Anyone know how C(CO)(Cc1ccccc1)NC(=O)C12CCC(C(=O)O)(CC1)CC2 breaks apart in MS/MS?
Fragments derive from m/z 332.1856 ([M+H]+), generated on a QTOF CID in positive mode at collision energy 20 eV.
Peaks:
#,m/z,相対強度,帰属
1,91.0547,8,C7H7+
2,107.0858,7,C8H11+
3,117.0701,20,C9H9+
4,134.0969,50,C9H12N+
5,135.0805,5,C9H11O+
6,153.0915,80,C9H13O2+
7,181.0864,6,C10H13O3+
8,314.1758,14,C19H24NO3+
9,315.1622,21,C19H23O4+
10,332.1861,100,C19H26NO4+
Collision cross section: 180.1
